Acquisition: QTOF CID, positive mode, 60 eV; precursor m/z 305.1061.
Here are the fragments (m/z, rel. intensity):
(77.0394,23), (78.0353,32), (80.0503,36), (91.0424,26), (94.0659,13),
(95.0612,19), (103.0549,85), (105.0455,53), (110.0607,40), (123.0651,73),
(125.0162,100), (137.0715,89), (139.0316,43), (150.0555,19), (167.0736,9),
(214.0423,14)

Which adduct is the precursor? [M+H]+. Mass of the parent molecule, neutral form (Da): 304.0979. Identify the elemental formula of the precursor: C16H18ClN2O2+. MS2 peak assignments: 139.0316 C8H8Cl+, 137.0715 C7H9N2O+, 125.0162 C7H6Cl+, 105.0455 C6H5N2+, 103.0549 C8H7+. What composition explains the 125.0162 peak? C7H6Cl+. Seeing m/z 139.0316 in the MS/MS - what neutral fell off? C8H10N2O2. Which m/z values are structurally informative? 125.0162 = chlorobenzyl; 77.0394 = phenyl. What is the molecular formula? C16H17ClN2O2. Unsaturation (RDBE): 9. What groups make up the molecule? amide, methoxy, benzene ring, pyridine, aryl chloride. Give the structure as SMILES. COc1cc(CNC(=O)CCc2ccccc2Cl)ccn1.
